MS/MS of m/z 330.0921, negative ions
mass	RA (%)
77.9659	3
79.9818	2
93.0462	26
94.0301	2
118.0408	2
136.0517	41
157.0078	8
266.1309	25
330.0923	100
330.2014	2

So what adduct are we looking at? [M-H]-. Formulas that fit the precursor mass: C8H19ClFN7O2S (+0.1 ppm), C16H17N3O3S (+0.9 ppm), C24H13NO (-1.0 ppm), C14H14FN7S (-6.5 ppm), C12H19ClN5O2P (+8.7 ppm); 65 CHNOPSFCl formulas within 10 ppm. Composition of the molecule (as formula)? C16H17N3O3S. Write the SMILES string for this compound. NS(=O)(=O)c1ccc(C(=O)NC2CCc3ccccc3C2)nc1. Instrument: Bruker timsTOF Pro 2. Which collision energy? stepped 20/40/60 eV. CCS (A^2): 188.9.
